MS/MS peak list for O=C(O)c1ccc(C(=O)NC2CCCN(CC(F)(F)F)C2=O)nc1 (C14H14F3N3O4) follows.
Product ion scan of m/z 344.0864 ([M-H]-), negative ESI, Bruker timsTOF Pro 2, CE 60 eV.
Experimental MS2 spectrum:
strong (>30%): 121.0409 [C6H5N2O-] 174.0438 [C9H6N2O2-] 146.0456 138.0354 189.0666 [C10H9N2O2-] 161.0351 [C8H5N2O2-] 135.0561 [C7H7N2O-] 159.0561 [C9H7N2O-] 185.0737 [C8H10FN2O2-] 107.0614 [C6H7N2-]
medium (5-30%): 134.0614 163.0502 [C8H7N2O2-] 68.9966 [CF3-] 184.0525 106.0296 [C6H4NO-] 117.0447 [C7H5N2-] 217.0424 78.0358 173.0363 108.0448 [C6H6NO-]
Collision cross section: 186.8
